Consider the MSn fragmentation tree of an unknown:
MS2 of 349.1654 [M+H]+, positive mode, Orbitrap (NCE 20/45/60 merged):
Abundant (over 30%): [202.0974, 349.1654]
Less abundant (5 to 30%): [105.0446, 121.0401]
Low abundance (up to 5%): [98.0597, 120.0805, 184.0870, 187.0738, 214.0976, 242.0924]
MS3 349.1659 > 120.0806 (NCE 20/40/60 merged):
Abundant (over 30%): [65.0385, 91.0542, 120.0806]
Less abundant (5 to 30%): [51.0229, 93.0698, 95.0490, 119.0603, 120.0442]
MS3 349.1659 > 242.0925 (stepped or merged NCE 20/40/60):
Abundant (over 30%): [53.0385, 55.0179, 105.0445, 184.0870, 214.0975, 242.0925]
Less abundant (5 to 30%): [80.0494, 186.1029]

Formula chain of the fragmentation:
C20H21N4O2+ -(C12H11N3O2)-> C8H10N+
C20H21N4O2+ -(C7H9N)-> C13H12N3O2+
Q: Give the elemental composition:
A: C20H20N4O2
Q: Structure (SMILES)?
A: CCc1cc(=O)n(CC(=O)Nc2ccccc2C)c(-c2ccncc2)n1
